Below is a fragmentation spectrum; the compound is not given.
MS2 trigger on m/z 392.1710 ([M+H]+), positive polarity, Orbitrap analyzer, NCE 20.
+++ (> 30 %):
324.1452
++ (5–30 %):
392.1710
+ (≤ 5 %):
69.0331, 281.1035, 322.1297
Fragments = 324.1452 C17H18N5O2+
Formula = C21H21N5O3
Rdbe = 14
Groups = amide, benzene ring, piperazine, pyrazole, pyrimidine
Name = 2-(4-cyclopropanecarbonylpiperazine-1-carbonyl)-5-phenyl-4H,7H-pyrazolo[1,5-a]pyrimidin-7-one
Smiles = O=C(c1cc2nc(-c3ccccc3)cc(=O)n2[nH]1)N1CCN(C(=O)C2CC2)CC1
